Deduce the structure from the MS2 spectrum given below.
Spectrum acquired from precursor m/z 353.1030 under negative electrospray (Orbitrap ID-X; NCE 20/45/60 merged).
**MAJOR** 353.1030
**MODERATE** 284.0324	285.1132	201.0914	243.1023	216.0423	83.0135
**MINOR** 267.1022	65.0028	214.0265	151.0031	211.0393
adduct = [M-H]-
formula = C20H18O6
name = Licoisoflavone A
smiles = CC(C)=CCc1c(O)ccc(-c2coc3cc(O)cc(O)c3c2=O)c1O
